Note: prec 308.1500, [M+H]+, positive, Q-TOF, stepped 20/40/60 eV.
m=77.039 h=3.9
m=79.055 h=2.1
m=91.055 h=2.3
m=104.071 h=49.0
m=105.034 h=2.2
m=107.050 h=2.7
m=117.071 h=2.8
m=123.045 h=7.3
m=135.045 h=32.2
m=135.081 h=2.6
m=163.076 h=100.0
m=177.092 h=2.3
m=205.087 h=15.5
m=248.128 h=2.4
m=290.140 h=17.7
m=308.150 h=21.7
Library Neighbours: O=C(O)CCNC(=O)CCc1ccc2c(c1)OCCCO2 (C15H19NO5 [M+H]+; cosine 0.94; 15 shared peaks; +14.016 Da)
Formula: C16H21NO5
Precursor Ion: C16H22NO5+
Fragments: 290.140 C16H20NO4+, 205.087 C12H13O3+, 163.076 C10H11O2+, 135.045 C8H7O2+, 123.045 C7H7O2+, 104.071 C4H10NO2+, 77.039 C6H5+
Neutral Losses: H2O (water) to 290.140
Groups: carboxylic acid, amide, benzene ring
Smiles: CN(CCC(=O)O)C(=O)CCc1ccc2c(c1)OCCCO2
